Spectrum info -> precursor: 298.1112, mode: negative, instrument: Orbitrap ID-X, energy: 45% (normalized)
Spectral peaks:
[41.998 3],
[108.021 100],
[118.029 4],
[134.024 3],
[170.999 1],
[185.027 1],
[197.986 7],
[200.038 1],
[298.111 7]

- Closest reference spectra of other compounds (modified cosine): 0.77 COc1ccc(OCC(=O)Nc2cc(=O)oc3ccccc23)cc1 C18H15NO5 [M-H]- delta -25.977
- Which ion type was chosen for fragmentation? [M-H]-
- Write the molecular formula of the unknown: C14H21NO4S
- Deduce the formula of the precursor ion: C14H20NO4S-
- What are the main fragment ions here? 197.986 C7H4NO4S-
- Structure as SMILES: CCOc1ccc(S(=O)(=O)NC(=O)CC(C)(C)C)cc1
